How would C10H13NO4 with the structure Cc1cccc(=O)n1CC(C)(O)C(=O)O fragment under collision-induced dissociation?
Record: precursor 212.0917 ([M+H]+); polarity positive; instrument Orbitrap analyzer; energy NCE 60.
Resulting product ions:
minor, 0-5%: 43.0177 [C2H3O+]	65.0383	80.0491 [C5H6N+]	95.0726 [C6H9N+]	124.0754 [C7H10NO+]	148.0755 [C9H10NO+]. intermediate, 5-30%: 57.0332 [C3H5O+]	92.0492 [C6H6N+]	94.0648 [C6H8N+]	123.0676 [C7H9NO+]	166.0861 [C9H12NO2+]. dominant, 30-100%: 110.0597 [C6H8NO+].
